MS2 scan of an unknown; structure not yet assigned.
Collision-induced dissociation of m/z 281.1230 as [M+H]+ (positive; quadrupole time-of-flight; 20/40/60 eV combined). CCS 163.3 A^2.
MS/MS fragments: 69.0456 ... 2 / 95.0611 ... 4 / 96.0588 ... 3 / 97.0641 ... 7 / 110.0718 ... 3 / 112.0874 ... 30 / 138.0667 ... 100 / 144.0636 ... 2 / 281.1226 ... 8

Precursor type [M+H]+; M(neutral) = 281.1230 - 1.0073 = 280.1157 Da.
Tolerance 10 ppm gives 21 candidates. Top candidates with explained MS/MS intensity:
C12H19ClF2N2O +1.2 ppm, 100%
C11H19F2N2O2P +1.8 ppm, 100%
C10H15F3N4O2 +3.6 ppm, 100%
C12H16N4O4 -5.1 ppm, 100%
C13H14F2N4O +7.7 ppm, 100%
Tied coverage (C10H15F3N4O2 / C12H16N4O4). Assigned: C10H15F3N4O2 | +3.6 ppm | RDBE 4
Reading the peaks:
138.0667 C6H8N3O+, loss of C4H8F3NO
112.0874 C5H10N3+, loss of C5H6F3NO2
110.0718 C5H8N3+, loss of C5H8F3NO2
Explained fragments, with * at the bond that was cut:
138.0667 *C(=O)Nc1cc(C)nn1C
112.0874 *Nc1cc(C)nn1C
110.0718 *Nc1cc(C)nn1C
Everything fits Cc1cc(NC(=O)NCCC(O)C(F)(F)F)n(C)n1, a C10H15F3N4O2 molecule.
